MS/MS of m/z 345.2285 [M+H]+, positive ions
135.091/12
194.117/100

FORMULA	C19H28N4O2
FRAGMENTS	194.117 C11H16NO2+, 135.091 C8H11N2+
SMILES	Cn1nc(C2CC2)cc1CNC(=O)C1CCCCC1N1CCCC1=O
INSTRUMENT	Orbitrap ID-X
COLLISION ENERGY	20% (normalized)
